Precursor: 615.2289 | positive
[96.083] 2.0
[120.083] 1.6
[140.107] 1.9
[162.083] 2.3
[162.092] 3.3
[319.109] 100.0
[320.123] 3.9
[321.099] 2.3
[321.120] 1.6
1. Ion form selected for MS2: [2M+Na]+
2. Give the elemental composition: C14H20N2O3S
3. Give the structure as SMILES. Cc1nc(C)c(C(=O)N2CCCCC2CCC(=O)O)s1
4. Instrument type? Bruker timsTOF Pro 2
5. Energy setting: 60 eV
6. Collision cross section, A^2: 238.8
